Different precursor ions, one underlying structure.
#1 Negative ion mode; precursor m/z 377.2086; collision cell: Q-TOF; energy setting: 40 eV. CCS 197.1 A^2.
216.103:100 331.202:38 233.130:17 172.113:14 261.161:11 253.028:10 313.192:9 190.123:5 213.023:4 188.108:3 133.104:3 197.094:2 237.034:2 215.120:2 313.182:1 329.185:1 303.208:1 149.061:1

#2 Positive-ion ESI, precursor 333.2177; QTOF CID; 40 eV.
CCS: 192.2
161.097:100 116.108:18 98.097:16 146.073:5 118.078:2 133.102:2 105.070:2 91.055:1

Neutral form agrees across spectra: 332.2104 from 377.2086 as [M+HCOO]-, 332.2104 from 333.2177 as [M+H]+.
{"formula": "C19H28N2O3", "fragments": "from the [M+H]+ precursor, 161.097 C11H13O+, 146.073 C10H10O+, 116.108 C6H14NO+, 98.097 C6H12N+", "smiles": "CC1C(O)CCCN1C(=O)CNC(=O)c1ccc(C(C)(C)C)cc1"}
